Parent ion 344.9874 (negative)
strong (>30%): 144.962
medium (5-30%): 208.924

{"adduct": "[M-H]-", "formula": "C13H12Cl2N2O3S", "name": "2,3-dichloro-N-(5-cyclopropyl-3-methyl-1,2-oxazol-4-yl)benzene-1-sulfonamide", "smiles": "c1(S(=O)(=O)Nc2c(C)noc2C2CC2)cccc(Cl)c1Cl", "instrument": "Bruker timsTOF Pro 2", "collision_energy": "40 eV", "ccs": "166.8"}
